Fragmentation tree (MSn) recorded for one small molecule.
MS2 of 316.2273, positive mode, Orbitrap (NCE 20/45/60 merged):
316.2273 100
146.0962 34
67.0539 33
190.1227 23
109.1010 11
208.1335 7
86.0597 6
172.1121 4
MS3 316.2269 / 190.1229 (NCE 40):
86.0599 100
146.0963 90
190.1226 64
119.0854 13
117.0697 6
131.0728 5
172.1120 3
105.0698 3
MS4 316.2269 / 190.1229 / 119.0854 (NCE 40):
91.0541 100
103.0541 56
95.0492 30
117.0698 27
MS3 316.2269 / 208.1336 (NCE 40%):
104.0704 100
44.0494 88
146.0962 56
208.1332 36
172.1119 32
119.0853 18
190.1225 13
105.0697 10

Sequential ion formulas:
C20H30NO2+, minus C8H14O gives C12H16NO+, minus C3H5NO gives C9H11+
C20H30NO2+, minus C8H12 gives C12H18NO2+
Adduct	[M+H]+
Formula	C20H29NO2
Smiles	OC(COCC1CC2CCC1C2)CN1CCc2ccccc2C1
